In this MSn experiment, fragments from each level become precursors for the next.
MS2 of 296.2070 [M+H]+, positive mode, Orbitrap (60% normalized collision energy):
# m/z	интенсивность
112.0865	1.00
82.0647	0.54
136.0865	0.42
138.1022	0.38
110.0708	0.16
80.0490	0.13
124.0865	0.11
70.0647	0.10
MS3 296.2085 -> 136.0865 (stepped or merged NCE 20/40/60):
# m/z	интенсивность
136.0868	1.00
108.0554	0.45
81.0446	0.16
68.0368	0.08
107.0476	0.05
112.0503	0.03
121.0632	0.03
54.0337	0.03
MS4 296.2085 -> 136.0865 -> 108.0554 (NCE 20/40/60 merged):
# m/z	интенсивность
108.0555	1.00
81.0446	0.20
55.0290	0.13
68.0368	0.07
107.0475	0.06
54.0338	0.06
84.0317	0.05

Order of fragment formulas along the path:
C14H26N5O2+ -(C7H16N2O2)-> C7H10N3+ -(C2H4)-> C5H6N3+
Formula	C14H25N5O2
Smiles	CCn1ccnc1N1CCN(CC(=O)NCCOC)CC1
